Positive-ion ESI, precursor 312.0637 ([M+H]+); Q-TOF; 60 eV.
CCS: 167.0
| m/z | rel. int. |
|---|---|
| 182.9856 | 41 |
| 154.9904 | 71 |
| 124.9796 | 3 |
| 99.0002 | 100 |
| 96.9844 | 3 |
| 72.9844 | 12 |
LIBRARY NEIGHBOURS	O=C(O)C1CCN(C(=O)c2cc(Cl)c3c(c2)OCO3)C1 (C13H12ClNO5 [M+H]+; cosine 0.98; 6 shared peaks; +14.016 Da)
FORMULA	C14H14ClNO5
FRAGMENTS	182.9856 C8H4ClO3+, 154.9904 C7H4ClO2+, 99.0002 C5H4Cl+
RDBE	8
SMILES	O=C(O)C1CCCN(C(=O)c2cc(Cl)c3c(c2)OCO3)C1
